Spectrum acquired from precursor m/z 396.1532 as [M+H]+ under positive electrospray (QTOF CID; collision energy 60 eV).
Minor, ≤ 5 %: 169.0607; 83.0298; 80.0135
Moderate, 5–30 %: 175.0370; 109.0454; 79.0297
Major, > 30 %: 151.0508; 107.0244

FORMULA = C19H20F3N3O3
FRAGMENTS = 175.0370 C8H6F3O+, 107.0244 C5H3N2O+
SMILES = O=C(NCC1(c2cccc(OC(F)(F)F)c2)CCC1)c1cn2c(n1)COCC2
